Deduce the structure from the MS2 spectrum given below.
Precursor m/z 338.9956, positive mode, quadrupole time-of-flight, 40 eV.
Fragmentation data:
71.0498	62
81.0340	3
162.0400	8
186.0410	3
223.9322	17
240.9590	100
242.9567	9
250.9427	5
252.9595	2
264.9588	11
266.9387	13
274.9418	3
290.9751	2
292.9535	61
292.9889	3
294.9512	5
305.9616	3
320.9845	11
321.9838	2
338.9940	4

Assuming [M+H]+, subtracting the adduct gives 338.9956 - 1.0073 = 337.9883 Da for the neutral.
Allowing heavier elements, C11H10BrF3N2O2 fits at +1.6 ppm (RDBE 6).
Here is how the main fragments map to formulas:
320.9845 C11H9BrF3N2O+, loss of water (H2O)
292.9535 C9H5BrF3N2O+, loss of C2H6O
266.9387 C7H3BrF3N2O+, loss of C4H8O
264.9588 C8H5BrF3N2+, loss of C3H6O2 (methyl acetate or propionic acid)
240.9590 C6H5BrF3N2+, loss of C5H6O2
223.9322 C6H2BrF3N+, loss of C5H9NO2
71.0498 C4H7O+, loss of C7H4BrF3N2O
Note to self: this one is O=C(Nc1cc(C(F)(F)F)c(Br)cn1)C1CCCO1, C11H10BrF3N2O2.
